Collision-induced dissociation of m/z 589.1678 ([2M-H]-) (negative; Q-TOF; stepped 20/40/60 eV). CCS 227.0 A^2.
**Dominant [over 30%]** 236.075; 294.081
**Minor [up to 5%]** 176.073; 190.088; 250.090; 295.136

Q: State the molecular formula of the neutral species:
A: C14H17NO4S
Q: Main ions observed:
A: 294.081 C14H16NO4S-; 236.075 C12H14NO2S-; 176.073 C10H10NO2-
Q: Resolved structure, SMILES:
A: CC1CN(C(=O)c2cccc(OCC(=O)O)c2)CCS1
